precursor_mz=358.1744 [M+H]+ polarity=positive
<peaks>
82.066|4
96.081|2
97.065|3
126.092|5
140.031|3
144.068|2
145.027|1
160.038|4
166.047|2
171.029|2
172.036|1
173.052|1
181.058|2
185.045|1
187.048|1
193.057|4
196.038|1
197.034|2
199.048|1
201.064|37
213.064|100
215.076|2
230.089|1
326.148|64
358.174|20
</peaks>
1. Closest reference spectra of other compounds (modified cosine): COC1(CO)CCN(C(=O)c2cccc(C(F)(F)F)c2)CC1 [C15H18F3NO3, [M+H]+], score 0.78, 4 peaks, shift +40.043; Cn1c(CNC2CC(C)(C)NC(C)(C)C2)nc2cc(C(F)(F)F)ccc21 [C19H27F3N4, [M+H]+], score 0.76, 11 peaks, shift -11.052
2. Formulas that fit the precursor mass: C17H22F3N3O2 (+2.0 ppm), C15H33ClNO2PS (+3.7 ppm), C13H29Cl2N5O2 (-7.6 ppm); 55 CHNOPSFCl formulas within 10 ppm
3. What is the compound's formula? C17H22F3N3O2
4. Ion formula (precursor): C17H23F3N3O2+
5. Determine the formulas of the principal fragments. 326.148 C16H19F3N3O+, 213.064 C10H8F3N2+, 201.064 C9H8F3N2+, 193.057 C10H7F2N2+, 126.092 C7H12NO+
6. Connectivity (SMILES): c12ccc(C(F)(F)F)cc1nc(CNCC1(OC)CCOCC1)n2C
7. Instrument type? Bruker timsTOF Pro 2
8. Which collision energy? 20/40/60 eV combined
9. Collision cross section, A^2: 181.7
